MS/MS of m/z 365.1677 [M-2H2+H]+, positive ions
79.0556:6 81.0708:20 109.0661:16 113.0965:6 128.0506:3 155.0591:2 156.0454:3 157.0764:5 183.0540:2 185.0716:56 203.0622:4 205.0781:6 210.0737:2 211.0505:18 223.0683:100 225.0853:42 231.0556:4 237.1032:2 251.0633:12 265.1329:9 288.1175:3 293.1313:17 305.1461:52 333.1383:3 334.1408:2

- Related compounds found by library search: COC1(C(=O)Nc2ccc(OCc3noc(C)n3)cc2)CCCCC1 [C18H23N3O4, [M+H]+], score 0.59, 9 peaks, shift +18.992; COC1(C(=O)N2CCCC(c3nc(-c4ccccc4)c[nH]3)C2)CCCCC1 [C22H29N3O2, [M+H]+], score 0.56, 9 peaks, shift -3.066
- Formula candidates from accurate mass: C20H30FO3P (+0.2 ppm), C19H26F2N2O3 (+1.6 ppm), C14H27ClF2N6O (+3.9 ppm), C15H33N2O4PS (+5.0 ppm), C17H25F5N2O (+8.2 ppm); 52 CHNOPSFCl formulas within 10 ppm
- Deduce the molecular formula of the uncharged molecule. C19H26F2N2O3
- Main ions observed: 305.1461 C17H19F2N2O+, 293.1313 C15H18FN2O3+, 225.0853 C11H11F2N2O+, 223.0683 C11H9F2N2O+, 81.0708 C6H9+
- Enter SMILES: COC1(C(=O)NC2CCN(c3ccccc3OC(F)F)C2)CCCCC1
- Which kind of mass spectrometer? Bruker timsTOF Pro 2
- Collision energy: 40 eV
- CCS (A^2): 188.6
